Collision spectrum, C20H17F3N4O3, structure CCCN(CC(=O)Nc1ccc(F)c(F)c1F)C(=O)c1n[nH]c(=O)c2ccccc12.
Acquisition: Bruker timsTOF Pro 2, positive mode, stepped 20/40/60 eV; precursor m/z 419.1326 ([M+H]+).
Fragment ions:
mz,intensity
72.0811,7
90.0342,19
117.0449,19
145.0402,81
173.0351,84
244.1087,100
272.1036,57
419.1330,22
